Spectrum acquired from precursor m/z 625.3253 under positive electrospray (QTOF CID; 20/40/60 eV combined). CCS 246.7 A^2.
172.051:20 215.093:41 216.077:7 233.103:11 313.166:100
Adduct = [2M+H]+
Formula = C17H20N4O2
Fragments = 313.166 C17H21N4O2+, 233.103 C11H13N4O2+, 216.077 C11H10N3O2+, 215.093 C11H11N4O+, 172.051 C9H6N3O+
Smiles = O=C(c1cnn(-c2ccccc2)n1)N1CCOC2CCCCC21
